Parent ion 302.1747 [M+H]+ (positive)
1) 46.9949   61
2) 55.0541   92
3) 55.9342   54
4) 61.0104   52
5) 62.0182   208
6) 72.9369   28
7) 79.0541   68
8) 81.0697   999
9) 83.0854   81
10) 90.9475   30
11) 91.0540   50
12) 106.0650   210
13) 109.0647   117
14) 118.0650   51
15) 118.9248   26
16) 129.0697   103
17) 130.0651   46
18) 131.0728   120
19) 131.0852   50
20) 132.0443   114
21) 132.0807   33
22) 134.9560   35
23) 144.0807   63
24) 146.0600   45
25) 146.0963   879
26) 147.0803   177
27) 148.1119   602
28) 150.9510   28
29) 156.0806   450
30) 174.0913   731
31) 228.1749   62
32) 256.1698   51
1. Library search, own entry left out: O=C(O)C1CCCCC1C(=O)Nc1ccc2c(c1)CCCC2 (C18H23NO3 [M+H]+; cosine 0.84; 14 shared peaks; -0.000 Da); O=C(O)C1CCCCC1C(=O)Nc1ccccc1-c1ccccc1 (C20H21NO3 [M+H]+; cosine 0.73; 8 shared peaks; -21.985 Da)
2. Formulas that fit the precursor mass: C16H25F2NS (-0.5 ppm), C18H23NO3 (-1.2 ppm), C10H25ClFN5O2 (-2.2 ppm), C12H24N5O2P (+2.2 ppm), C11H20FN7O2 (+3.9 ppm); 11 CHNOPSFCl formulas within 5 ppm
3. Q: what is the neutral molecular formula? C18H23NO3
4. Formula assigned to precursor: C18H24NO3+
5. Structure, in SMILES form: O=C(O)C1CCCCC1C(=O)Nc1cccc2c1CCCC2
6. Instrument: Orbitrap ID-X
7. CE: NCE 60%
